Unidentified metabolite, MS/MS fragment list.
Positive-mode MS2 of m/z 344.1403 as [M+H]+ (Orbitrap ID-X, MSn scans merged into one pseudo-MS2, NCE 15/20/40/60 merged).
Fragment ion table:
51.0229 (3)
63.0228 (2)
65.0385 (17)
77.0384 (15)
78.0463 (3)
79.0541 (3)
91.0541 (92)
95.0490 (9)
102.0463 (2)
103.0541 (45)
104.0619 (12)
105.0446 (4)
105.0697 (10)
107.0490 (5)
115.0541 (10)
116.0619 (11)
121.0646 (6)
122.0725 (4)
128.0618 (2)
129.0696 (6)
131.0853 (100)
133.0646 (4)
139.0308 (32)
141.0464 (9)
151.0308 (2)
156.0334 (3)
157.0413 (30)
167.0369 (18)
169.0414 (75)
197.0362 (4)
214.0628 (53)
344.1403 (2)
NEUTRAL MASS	343.1339
PRECURSOR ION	C20H23ClNO2+
FRAGMENTS	214.0628 C10H13ClNO2+; 169.0414 C9H10ClO+; 131.0853 C10H11+; 103.0541 C8H7+; 91.0541 C7H7+
DIAGNOSTIC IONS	91.0541 = benzyl/tropylium, 77.0384 = phenyl
FORMULA	C20H22ClNO2
RDBE	10
GROUPS	amide; benzene ring; aryl chloride
SMILES	Cc1cc(OCC(=O)NC2CCCc3ccccc32)cc(C)c1Cl
